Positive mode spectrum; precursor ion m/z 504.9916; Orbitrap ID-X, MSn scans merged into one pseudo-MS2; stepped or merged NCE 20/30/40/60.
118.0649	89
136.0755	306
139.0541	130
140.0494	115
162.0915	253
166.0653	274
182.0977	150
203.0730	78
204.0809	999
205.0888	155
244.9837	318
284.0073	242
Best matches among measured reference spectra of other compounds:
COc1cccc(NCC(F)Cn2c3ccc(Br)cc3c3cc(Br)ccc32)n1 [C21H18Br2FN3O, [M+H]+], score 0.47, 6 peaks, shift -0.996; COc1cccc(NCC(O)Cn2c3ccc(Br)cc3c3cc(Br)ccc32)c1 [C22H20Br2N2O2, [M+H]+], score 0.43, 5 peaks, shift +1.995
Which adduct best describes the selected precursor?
[M+H]+
Write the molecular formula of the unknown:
C22H19Br2FN2O
Major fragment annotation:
244.9837 C12H8BrN+, 162.0915 C10H12NO+, 136.0755 C8H10NO+
Which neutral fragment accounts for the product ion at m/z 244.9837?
C10H12BrFNO
Suggested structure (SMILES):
COc1cccc(NCC(F)Cn2c3ccc(Br)cc3c3cc(Br)ccc32)c1
Name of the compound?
P7C3-A20
